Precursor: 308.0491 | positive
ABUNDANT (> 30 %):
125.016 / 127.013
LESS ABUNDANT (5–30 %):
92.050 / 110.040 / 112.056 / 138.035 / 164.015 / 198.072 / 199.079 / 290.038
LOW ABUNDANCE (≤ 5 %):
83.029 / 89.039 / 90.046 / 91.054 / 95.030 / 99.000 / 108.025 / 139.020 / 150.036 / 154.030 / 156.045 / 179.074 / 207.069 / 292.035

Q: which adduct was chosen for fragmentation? [M+H]+
Which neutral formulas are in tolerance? C11H12F2NO5P (-1.0 ppm), C15H11ClFNO3 (+2.2 ppm), C14H11FNO4P (+2.8 ppm), C8H13F4N3OS2 (-5.8 ppm); 69 CHNOPSFCl formulas within 10 ppm
Formula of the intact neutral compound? C15H11ClFNO3
What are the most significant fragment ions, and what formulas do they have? 290.038 C15H10ClFNO2+, 125.016 C7H6Cl+, 112.056 C6H7FN+, 110.040 C6H5FN+, 92.050 C6H6N+
Loss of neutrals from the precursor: H2O (water) to 290.038
Putative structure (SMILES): O=C(Cc1cccc(Cl)c1)Nc1ccc(F)c(C(=O)O)c1
Record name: 5-[2-(3-chlorophenyl)acetamido]-2-fluorobenzoic acid
Instrument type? Bruker timsTOF Pro 2
Which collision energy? 40 eV
CCS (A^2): 173.4
